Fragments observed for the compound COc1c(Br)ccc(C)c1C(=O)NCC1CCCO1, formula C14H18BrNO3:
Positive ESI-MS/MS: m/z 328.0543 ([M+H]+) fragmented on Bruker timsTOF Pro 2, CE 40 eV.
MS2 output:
| m/z | rel. int. | ion |
|---|---|---|
| 90.0478 | 4 | C7H6+ |
| 91.0547 | 5 | C7H7+ |
| 92.0629 | 5 | C7H8+ |
| 120.0578 | 5 | C8H8O+ |
| 133.0291 | 5 |  |
| 168.9651 | 15 | C7H6Br+ |
| 183.9513 | 3 | C7H5BrO+ |
| 211.9471 | 51 | C8H5BrO2+ |
| 226.9705 | 100 | C9H8BrO2+ |
CCS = 164.1
